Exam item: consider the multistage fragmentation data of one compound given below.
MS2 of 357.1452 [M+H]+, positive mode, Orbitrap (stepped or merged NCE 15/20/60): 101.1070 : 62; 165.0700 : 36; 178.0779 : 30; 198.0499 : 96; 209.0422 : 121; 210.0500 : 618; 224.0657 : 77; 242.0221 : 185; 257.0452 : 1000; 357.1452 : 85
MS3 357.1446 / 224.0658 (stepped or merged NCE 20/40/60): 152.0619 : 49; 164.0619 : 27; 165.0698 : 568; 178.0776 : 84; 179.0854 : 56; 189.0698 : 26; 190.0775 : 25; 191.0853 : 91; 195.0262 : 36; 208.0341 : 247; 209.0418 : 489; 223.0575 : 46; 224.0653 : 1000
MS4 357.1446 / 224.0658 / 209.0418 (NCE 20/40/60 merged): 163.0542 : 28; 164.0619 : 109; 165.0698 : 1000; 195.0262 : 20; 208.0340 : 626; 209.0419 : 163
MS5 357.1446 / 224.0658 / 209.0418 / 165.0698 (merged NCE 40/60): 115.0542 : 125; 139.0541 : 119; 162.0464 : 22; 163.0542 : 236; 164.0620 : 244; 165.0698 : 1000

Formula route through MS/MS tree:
C20H25N2S2+, minus C5H13N2S gives C15H12S+, minus CH3 gives C14H9S+, minus CS gives C13H9+
- Predicted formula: C20H24N2S2
- Resolved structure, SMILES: CSc1ccc2c(c1)C(N1CCN(C)CC1)Cc1ccccc1S2
